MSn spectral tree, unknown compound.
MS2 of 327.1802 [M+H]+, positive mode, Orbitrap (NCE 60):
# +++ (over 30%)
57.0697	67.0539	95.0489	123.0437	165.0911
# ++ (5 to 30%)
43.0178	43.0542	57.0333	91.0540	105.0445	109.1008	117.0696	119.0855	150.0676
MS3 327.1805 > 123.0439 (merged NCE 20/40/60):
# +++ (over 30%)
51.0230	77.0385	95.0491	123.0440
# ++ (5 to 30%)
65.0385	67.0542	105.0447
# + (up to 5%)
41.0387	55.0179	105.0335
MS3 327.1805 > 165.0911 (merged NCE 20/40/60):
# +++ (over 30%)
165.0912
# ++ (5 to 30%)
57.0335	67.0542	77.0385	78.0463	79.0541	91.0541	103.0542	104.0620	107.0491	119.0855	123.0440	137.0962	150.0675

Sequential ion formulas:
C17H27O6+ -(C10H20O4)-> C7H7O2+
C17H27O6+ -(C7H14O4)-> C10H13O2+
Elemental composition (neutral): C17H26O6. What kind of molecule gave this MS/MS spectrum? Prenol lipids / Monoterpenoids. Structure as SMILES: CC(=O)OC1C=C(CO)C(=O)C(OC(=O)CC(C)C)C1C(C)C.
